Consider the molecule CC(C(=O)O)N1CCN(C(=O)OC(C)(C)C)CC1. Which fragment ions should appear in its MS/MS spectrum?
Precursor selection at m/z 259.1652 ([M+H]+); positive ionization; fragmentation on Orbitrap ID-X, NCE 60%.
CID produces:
big peaks (> 30 %): m/z 113.1070 [C6H13N2+]
mid-size peaks (5–30 %): m/z 56.0492 [C3H6N+] 57.0696 [C4H9+] 58.0648 [C3H8N+] 70.0648 [C4H8N+] 84.0804 [C5H10N+] 85.0757 [C4H9N2+] 159.1128 [C7H15N2O2+]
